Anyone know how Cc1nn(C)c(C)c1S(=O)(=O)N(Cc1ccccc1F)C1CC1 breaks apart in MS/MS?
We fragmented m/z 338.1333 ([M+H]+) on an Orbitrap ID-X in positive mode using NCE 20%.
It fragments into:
109.0444   224 = C7H6F+
110.0835   35 = C6H10N2+
157.0426   32 = C6H9N2OS+
164.0868   61 = C10H11FN+
173.0377   57 = C6H9N2O2S+
175.0534   61 = C6H11N2O2S+
219.1291   58
338.1335   999 = C16H21FN3O2S+
